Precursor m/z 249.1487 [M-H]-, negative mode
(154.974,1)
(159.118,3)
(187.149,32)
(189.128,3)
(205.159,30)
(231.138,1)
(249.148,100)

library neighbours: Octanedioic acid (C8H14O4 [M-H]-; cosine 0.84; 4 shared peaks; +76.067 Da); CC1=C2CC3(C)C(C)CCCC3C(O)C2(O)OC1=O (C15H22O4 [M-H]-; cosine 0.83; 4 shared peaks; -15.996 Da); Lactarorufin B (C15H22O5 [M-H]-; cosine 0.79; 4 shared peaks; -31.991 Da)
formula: C15H22O3
fragments: 205.159 C14H21O-; 187.149 C14H19-; 159.118 C12H15-
rdbe: 5
class: Prenol lipids / Sesquiterpenoids
smiles: CC1CCC2C(C(=O)O)=CC3(O)CC(C)(C)CC123
instrument: Orbitrap ID-X
collision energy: NCE 20/45/60 merged
